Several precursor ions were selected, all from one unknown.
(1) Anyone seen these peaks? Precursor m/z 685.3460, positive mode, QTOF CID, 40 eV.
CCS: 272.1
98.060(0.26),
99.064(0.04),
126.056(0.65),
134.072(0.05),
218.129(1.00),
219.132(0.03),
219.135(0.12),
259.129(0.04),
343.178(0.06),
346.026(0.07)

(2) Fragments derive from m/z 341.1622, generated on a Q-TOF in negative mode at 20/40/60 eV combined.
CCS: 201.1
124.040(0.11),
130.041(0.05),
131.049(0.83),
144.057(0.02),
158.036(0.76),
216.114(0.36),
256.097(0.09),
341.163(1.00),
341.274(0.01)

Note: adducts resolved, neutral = 342.1694 from 685.3460 as [2M+H]+; 342.1695 from 341.1622 as [M-H]-.
formula	C18H22N4O3
fragments	from the [2M+H]+ precursor, 343.178 C18H23N4O3+; 218.129 C12H16N3O+; 134.072 C7H8N3+; 126.056 C6H8NO2+; 98.060 C5H8NO+
smiles	CC(C)(C)c1nc(-c2ccc(NC(=O)CNC(=O)C3CC3)cc2)no1
